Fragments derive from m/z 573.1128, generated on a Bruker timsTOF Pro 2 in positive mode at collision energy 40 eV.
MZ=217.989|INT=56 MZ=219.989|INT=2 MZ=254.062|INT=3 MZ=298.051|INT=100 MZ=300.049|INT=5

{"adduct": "[2M+Na]+", "formula": "C14H13NO3S", "fragments": "298.051 C14H13NNaO3S+, 254.062 C13H13NNaOS+, 217.989 C8H5NNaO3S+", "smiles": "O=C(OC1(C2CC2)CC1)c1csc(-c2ccco2)n1"}
